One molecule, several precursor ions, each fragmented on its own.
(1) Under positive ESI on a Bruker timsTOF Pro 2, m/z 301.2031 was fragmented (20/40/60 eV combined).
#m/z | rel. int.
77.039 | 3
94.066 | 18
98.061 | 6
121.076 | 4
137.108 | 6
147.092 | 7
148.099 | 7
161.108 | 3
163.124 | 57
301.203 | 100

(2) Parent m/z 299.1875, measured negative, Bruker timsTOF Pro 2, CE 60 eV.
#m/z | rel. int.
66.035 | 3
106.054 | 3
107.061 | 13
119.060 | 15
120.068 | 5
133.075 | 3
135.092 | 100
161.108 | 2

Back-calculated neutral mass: 300.1958 from 301.2031 as [M+H]+, 300.1948 from 299.1875 as [M-H]-.
formula: C17H24N4O
fragments: from the [M-H]- precursor, 135.092 C8H11N2-; 120.068 C7H8N2-; 119.060 C7H7N2-; 107.061 C6H7N2-; 66.035 C4H4N-
smiles: CC(C)c1nc2c([nH]1)CC(C(=O)NCCn1cccc1)CC2
name: 2-(propan-2-yl)-N-[2-(1H-pyrrol-1-yl)ethyl]-4,5,6,7-tetrahydro-1H-1,3-benzodiazole-6-carboxamide
